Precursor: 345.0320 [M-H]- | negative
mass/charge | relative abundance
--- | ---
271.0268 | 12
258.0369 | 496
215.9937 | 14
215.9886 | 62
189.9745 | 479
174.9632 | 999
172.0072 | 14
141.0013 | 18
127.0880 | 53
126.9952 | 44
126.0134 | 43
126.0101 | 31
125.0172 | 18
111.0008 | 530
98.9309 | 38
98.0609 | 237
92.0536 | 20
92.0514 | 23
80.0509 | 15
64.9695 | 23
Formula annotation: C13H15ClN2O5S
Resolved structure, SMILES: C1(C(N)=O)CCCN(S(=O)(=O)c2ccc(C(=O)O)cc2Cl)C1
Instrument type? Bruker timsTOF Pro 2
Collision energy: 40 eV
CCS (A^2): 167.8
